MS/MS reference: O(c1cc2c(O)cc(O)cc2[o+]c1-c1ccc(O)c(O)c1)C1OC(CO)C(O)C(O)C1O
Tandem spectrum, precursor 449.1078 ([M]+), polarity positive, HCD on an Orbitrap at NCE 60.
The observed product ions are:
peaks = {137.023: 62, 213.055: 47, 231.065: 21, 241.049: 23, 287.055: 999}
